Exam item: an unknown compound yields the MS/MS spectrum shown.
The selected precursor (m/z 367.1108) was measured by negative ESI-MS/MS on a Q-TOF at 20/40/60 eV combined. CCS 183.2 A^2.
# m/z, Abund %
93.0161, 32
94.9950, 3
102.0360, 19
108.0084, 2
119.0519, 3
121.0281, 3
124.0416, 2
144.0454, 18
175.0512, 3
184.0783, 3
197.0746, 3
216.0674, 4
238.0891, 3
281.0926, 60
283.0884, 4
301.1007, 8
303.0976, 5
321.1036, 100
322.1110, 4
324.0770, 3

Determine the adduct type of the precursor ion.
[M+HCOO]-
Molecular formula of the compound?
C16H16F2N2O3
Please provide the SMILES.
O=C(CCc1ncc(-c2ccccc2)o1)N1CC(O)(C(F)F)C1
